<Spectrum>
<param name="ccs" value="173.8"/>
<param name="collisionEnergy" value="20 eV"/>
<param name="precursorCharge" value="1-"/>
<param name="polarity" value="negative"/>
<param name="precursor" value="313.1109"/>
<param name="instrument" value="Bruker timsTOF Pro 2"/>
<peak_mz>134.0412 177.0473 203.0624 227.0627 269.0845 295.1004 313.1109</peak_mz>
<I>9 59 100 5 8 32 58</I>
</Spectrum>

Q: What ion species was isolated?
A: [M-H]-
Q: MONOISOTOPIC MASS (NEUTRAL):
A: 314.1179
Q: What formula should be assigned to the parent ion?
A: C16H14FN4O2-
Q: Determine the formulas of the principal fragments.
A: 295.1004 C16H12FN4O-, 203.0624 C11H8FN2O-, 177.0473 C9H6FN2O-
Q: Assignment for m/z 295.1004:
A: C16H12FN4O-
Q: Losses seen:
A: H2O (water) to 295.1004
Q: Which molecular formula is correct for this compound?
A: C16H15FN4O2
Q: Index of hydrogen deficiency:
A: 11
Q: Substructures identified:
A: amide; alcohol; benzene ring; indole; pyrazole; aryl fluoride
Q: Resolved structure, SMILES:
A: O=C(NC1CC(O)C1n1cccn1)c1cc2c(F)cccc2[nH]1
Q: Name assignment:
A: 4-fluoro-N-[(1S,2R,3R)-3-hydroxy-2-(1H-pyrazol-1-yl)cyclobutyl]-1H-indole-2-carboxamide
